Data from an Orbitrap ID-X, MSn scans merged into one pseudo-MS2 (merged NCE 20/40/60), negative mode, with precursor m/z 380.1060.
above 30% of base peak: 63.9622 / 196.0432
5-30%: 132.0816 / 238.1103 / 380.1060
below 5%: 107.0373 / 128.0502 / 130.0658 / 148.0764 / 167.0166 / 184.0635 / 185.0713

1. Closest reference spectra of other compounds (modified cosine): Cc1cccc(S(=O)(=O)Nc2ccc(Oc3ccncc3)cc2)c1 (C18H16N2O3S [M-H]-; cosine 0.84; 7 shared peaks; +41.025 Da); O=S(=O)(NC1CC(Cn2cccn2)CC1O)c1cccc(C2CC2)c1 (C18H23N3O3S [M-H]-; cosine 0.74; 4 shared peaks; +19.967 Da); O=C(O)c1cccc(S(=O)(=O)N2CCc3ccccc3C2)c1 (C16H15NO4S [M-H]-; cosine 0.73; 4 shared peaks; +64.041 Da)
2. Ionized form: [M-H]-
3. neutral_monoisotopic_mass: 381.1147
4. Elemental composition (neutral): C20H19N3O3S
5. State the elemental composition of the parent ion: C20H18N3O3S-
6. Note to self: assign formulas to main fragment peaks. 196.0432 C9H10NO2S-, 167.0166 C8H7O2S-, 132.0816 C9H10N-, 107.0373 C6H5NO-, 63.9622 O2S-
7. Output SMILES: O=S(=O)(Nc1ccc(Oc2cccnc2)cc1)c1ccc2c(c1)CNCC2
